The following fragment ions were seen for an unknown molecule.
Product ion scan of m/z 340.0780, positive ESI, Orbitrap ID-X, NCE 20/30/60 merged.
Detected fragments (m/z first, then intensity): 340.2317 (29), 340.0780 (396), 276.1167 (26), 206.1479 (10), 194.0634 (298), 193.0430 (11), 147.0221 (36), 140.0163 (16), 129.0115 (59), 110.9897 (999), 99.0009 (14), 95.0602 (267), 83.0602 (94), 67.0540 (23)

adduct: [M+H]+
formula: C14H17N3O3S2
groups: amide, piperidine, thiophene, imidazole
smiles: Cn1ccnc1S(=O)(=O)C1CCN(C(=O)c2ccsc2)CC1
